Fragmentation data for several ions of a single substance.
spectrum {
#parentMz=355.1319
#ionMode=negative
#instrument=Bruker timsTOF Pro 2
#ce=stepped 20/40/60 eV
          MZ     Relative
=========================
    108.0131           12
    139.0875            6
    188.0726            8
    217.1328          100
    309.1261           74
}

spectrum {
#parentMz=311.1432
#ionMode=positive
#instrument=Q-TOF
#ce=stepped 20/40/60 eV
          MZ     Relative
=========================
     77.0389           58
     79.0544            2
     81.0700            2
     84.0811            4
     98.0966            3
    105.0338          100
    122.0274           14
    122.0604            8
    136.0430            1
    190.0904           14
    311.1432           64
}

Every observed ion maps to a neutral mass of 310.1337 from 355.1319 as [M+HCOO]-, 310.1359 from 311.1432 as [M+H]+.
FORMULA: C15H22N2O3S
FRAGMENTS: from the [M+H]+ precursor, 190.0904 C8H16NO2S+, 122.0604 C7H8NO+, 122.0274 C3H8NO2S+, 105.0338 C7H5O+, 77.0389 C6H5+
SMILES: CCS(=O)(=O)N1CCCCC1CNC(=O)c1ccccc1
